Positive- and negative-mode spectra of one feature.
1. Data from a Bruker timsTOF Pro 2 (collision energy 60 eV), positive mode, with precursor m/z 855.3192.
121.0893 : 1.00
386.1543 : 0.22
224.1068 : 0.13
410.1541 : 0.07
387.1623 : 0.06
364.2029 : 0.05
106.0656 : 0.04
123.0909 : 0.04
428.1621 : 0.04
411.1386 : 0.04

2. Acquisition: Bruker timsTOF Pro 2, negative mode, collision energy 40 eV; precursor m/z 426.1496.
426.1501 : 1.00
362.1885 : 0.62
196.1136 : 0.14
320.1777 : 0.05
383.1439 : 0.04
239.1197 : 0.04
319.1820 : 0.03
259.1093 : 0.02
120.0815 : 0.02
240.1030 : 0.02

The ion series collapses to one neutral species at 427.1560 from 855.3192 as [2M+H]+; 427.1569 from 426.1496 as [M-H]-.
- Best-fit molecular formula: C22H25N3O4S
- Top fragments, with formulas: from the [M-H]- precursor, 383.1439 C21H23N2O3S-
- Predicted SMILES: N1(C(=O)c2ccc(S(=O)(=O)Nc3ccc(C)c(C)c3)cc2)C2CCC1CC(=O)NC2
- Proper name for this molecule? N-(3,4-dimethylphenyl)-4-{4-oxo-3,9-diazabicyclo[4.2.1]nonane-9-carbonyl}benzene-1-sulfonamide
